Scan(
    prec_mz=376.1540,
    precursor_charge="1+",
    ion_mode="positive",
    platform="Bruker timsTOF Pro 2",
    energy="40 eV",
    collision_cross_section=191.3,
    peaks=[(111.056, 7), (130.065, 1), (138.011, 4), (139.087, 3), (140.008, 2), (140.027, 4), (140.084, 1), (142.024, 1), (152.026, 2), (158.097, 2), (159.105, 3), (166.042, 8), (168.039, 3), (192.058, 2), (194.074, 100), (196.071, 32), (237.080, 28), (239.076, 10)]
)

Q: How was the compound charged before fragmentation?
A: [M+H]+
Q: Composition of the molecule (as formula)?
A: C18H22ClN5O2
Q: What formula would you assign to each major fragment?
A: 237.080 C12H14ClN2O+; 194.074 C11H13ClN+; 166.042 C9H9ClN+; 140.027 C7H7ClN+; 138.011 C7H5ClN+; 111.056 C5H7N2O+
Q: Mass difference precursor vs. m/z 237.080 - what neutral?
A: C6H9N3O
Q: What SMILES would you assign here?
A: Cc1noc(C2CN(C(=O)NC3CCCN(c4ccccc4Cl)C3)C2)n1
